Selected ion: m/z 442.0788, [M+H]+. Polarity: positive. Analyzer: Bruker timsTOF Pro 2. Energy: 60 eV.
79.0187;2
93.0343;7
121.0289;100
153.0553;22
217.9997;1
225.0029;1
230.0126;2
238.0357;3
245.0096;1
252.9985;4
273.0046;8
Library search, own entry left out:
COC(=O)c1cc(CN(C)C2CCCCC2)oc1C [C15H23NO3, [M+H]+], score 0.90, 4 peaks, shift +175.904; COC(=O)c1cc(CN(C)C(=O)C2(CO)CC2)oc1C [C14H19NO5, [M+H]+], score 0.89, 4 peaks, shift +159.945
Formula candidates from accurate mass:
C19H15ClF3N3O4 (+2.7 ppm), C12H25FNO9PS2 (+5.2 ppm), C17H15Cl2F2N7O (+7.3 ppm), C12H12F5N9O2S (-9.0 ppm); 304 CHNOPSFCl formulas within 10 ppm
Assigned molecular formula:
C19H15ClF3N3O4
Ion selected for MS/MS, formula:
C19H16ClF3N3O4+
Which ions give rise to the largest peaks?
273.0046 C11H5ClF3N2O+; 121.0289 C7H5O2+
Please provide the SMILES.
COC(=O)c1cc(CNC(=O)c2cnn(-c3cccc(Cl)c3)c2C(F)(F)F)oc1C
